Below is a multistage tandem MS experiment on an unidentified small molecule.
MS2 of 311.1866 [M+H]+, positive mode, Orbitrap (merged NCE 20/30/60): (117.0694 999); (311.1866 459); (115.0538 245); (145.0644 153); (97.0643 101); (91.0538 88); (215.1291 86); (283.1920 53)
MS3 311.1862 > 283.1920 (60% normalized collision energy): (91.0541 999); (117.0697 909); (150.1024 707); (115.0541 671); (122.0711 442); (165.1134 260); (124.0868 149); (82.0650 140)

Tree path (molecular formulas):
C18H23N4O+ -(CO)-> C17H23N4+
FORMULA	C18H22N4O
SMILES	Cc1nc(C2CCN(C(=O)C3(c4ccccc4)CC3)CC2)n[nH]1
